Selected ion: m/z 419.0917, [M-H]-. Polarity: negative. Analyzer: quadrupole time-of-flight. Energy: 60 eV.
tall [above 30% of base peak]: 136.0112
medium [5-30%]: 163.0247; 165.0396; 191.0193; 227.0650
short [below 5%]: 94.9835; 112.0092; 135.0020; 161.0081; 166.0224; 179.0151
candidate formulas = C18H15F3N6OS (+2.3 ppm), C15H21F5N2O2S2 (+6.0 ppm), C23H15ClF2N4 (+8.7 ppm), C15H24Cl2F2N2O5 (-9.7 ppm); 257 CHNOPSFCl formulas within 10 ppm
formula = C18H15F3N6OS
fragments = 227.0650 C13H11N2S-; 191.0193 C5H2F3N4O-; 165.0396 C4H4F3N4-; 163.0247 C4H2F3N4-; 135.0020 C6H3N2S-
smiles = Cc1nn(Cc2ccccc2)c2sc(C(=O)NCc3nc(C(F)(F)F)n[nH]3)cc12
